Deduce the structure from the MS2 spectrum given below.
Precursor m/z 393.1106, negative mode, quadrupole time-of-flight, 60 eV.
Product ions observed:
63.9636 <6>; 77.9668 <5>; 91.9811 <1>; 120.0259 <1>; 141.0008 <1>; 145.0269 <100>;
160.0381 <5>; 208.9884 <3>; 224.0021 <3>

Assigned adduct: [M-H]-. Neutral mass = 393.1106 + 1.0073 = 394.1179 Da.
Accurate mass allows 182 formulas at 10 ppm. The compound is C16H21F3N2O4S (+1.2 ppm, 6 rings plus double bonds).
With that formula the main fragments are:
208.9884 C7H4F3O2S-, loss of C9H16N2O2
145.0269 C7H4F3-, loss of C9H16N2O4S
77.9668 NO2S-, loss of C16H20F3NO2
63.9636 O2S-, loss of C16H20F3N2O2
Fragment-to-structure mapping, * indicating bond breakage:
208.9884 *S(=O)(=O)c1ccccc1C(F)(F)F
145.0269 *c1ccccc1C(F)(F)F
Record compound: 2-[ethyl({1-[2-(trifluoromethyl)benzenesulfonyl]piperidin-4-yl})amino]acetic acid [C16H21F3N2O4S] CCN(CC(=O)O)C1CCN(S(=O)(=O)c2ccccc2C(F)(F)F)CC1
